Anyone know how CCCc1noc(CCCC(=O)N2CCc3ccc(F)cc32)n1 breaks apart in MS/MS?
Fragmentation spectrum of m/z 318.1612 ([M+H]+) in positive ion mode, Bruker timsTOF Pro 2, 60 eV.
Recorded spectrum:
69.010|6
85.078|44
86.061|7
91.055|8
109.046|17
111.057|10
118.066|11
126.035|11
136.057|21
138.072|61
146.041|100
164.052|14
CCS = 175.0
